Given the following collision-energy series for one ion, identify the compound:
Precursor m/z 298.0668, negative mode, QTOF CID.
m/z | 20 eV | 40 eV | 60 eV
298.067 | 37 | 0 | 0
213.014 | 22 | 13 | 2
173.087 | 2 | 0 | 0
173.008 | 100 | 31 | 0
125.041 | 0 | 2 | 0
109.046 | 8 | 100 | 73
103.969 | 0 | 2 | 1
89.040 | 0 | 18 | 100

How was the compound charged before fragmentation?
[M-H]-
Product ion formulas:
173.008 C7H6FO2S-; 109.046 C7H6F-
What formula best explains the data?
C12H14FN3O3S
Best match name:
3-fluoro-2-methyl-N-[5-(propan-2-yl)-1,2,4-oxadiazol-3-yl]benzene-1-sulfonamide
Canonical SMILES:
Cc1c(F)cccc1S(=O)(=O)Nc1noc(C(C)C)n1
